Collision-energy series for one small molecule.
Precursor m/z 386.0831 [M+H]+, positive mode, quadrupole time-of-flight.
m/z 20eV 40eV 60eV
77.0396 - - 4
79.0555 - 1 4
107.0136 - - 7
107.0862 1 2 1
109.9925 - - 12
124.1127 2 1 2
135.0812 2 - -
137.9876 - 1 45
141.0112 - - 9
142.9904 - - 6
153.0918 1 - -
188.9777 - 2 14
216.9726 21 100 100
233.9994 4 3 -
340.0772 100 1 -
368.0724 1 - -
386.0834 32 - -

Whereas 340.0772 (C16H19ClNO3S+) is the most intense fragment under gentle conditions, 216.9726 (C8H6ClO3S+) prevails under harsh ones.
Peak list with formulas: 340.0772 C16H19ClNO3S+; 216.9726 C8H6ClO3S+; 188.9777 C7H6ClO2S+
Determine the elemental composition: C17H20ClNO5S
Any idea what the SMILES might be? CS(=O)(=O)c1ccc(Cl)c(C(=O)N2C(C(=O)O)CC3CCCCC32)c1
Identity: 1-(2-chloro-5-methanesulfonylbenzoyl)-octahydro-1H-indole-2-carboxylic acid
